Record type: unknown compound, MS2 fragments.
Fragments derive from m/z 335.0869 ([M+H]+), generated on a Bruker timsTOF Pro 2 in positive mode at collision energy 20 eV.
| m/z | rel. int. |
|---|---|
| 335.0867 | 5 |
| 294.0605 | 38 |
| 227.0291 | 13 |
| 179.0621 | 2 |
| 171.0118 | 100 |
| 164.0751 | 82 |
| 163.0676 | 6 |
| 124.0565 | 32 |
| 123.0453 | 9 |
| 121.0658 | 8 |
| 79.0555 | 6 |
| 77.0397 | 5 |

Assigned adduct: [M+H]+. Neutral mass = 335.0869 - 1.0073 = 334.0796 Da.
Accurate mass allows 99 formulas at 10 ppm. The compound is C16H15FN2O3S (+2.6 ppm, 10 rings plus double bonds).
Working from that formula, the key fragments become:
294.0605 C14H13FNO3S+, loss of C2H3N
227.0291 C9H8FN2O2S+, loss of C7H8O
171.0118 C7H7O3S+, loss of C9H9FN2
163.0676 C9H8FN2+, loss of C7H8O3S
124.0565 C7H7FN+, loss of C9H9NO3S
Fragmentation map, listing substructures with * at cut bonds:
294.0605 *CN(c1ccc(F)cc1)S(=O)(=O)c1ccccc1OC
227.0291 *S(=O)(=O)N(CCC#N)c1ccc(F)cc1
171.0118 *S(=O)(=O)c1ccccc1OC
163.0676 *N(CCC#N)c1ccc(F)cc1
Answer: C16H15FN2O3S, c1cc(N(CCC#N)S(=O)(=O)c2ccccc2OC)ccc1F
